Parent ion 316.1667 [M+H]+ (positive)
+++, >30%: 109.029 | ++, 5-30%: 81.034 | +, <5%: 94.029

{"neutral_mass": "315.1583", "formula": "C17H21N3O3", "fragments": "109.029 C6H5O2+, 81.034 C5H5O+", "groups": "amide; pyridine; piperazine; furan", "smiles": "C1CN(C(=O)c2occc2C)CCN1c1cccc(OCC)n1", "instrument": "Bruker timsTOF Pro 2", "collision_energy": "60 eV", "ccs": "175.4"}
